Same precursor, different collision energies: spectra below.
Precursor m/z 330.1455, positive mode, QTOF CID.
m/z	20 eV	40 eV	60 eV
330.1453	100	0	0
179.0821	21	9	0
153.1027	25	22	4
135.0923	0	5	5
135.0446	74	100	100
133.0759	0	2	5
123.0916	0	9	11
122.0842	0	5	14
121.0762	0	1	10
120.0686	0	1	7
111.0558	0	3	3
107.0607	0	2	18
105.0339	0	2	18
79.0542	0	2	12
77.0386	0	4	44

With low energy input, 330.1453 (C17H20N3O4+) is the prominent product ion; with high energy input, 135.0446 (C8H7O2+) is.
Adduct: [M+H]+
Formula: C17H19N3O4
Smiles: Cn1ccnc1C1OCCC1C(=O)NCc1ccc2c(c1)OCO2
